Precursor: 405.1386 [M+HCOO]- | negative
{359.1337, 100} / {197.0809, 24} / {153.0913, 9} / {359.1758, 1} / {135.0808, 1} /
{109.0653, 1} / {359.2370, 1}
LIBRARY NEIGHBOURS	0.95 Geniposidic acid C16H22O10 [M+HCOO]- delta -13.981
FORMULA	C16H24O9
CLASS	Terpene glycosides
NP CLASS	Terpenoids; Monoterpenoids; Iridoids monoterpenoids
GROUPS	carboxylic acid, alcohol, glycoside
SMILES	OC1C(CO)OC(OC2OC=C(C(=O)O)C3CCC(C)C23)C(O)C1O
NAME	8-Epideoxyloganic acid
REPORTED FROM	Argylia radiata, Nepeta cataria, Pedicularis verticillata and others
INSTRUMENT	Orbitrap ID-X
COLLISION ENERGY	20% (normalized)
